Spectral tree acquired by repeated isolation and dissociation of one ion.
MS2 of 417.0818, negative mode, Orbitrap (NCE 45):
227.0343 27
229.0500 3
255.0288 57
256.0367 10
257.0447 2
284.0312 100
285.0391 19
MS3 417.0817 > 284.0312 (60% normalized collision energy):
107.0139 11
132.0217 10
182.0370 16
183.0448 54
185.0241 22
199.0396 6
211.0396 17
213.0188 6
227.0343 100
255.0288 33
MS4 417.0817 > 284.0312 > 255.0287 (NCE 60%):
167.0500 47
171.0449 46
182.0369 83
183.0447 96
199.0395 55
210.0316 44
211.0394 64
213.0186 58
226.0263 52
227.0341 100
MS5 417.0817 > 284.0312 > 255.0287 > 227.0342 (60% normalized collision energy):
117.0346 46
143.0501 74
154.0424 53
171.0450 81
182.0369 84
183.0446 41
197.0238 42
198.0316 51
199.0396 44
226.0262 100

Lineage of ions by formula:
C20H17O10- -(C5H9O4)-> C15H8O6- -(CHO)-> C14H7O5- -(CO)-> C13H7O4-
{"adduct": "[M-H]-", "formula": "C20H18O10", "class": "Flavonoids / Flavonoid glycosides", "smiles": "O=c1c(OC2OCC(O)C(O)C2O)c(-c2ccc(O)cc2)oc2cc(O)cc(O)c12", "reported_from": "Rosa gallica, Rosa chinensis"}
